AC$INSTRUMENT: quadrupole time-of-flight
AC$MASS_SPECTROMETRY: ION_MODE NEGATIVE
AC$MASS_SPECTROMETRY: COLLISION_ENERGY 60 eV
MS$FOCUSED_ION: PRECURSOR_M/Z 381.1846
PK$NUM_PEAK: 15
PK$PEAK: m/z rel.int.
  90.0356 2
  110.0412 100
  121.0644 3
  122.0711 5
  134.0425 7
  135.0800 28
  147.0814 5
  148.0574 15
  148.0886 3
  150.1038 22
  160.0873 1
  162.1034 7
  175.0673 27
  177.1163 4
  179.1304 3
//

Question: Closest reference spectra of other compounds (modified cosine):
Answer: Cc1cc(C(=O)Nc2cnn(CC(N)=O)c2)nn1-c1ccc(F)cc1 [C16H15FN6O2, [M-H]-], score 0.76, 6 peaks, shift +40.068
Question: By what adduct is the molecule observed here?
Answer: [M-H]-
Question: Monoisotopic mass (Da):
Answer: 382.1917
Question: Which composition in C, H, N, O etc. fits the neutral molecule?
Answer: C20H23FN6O
Question: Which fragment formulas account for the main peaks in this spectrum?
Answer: 179.1304 C9H15N4-, 175.0673 C10H8FN2-, 162.1034 C9H12N3-, 150.1038 C8H12N3-, 122.0711 C6H8N3-
Question: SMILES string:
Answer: CCc1nc(C2CCN(C(=O)c3cc(C)n(-c4ccc(F)cc4)n3)CC2)n[nH]1
